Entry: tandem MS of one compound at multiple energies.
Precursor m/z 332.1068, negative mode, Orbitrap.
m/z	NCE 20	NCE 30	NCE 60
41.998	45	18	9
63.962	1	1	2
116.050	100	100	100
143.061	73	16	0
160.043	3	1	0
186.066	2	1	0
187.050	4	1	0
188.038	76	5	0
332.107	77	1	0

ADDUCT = [M-H]-
FRAGMENTS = 188.038 C7H10NO3S-, 143.061 C9H7N2-, 41.998 CNO-
FORMULA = C16H19N3O3S
SMILES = O=C(NCC1CCCS(=O)(=O)C1)c1ccnn1-c1ccccc1
